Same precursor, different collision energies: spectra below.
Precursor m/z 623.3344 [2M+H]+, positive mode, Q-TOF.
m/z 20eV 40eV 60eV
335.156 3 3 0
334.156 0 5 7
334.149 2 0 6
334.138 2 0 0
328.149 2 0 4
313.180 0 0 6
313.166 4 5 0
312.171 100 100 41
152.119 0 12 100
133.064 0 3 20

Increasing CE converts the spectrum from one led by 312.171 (C18H22N3O2+) to one led by 152.119 (C8H14N3+).
Composition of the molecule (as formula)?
C18H21N3O2
Structure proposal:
O1CCc2cc(CC(=O)N3CCCC(c4ccn[nH]4)C3)ccc21
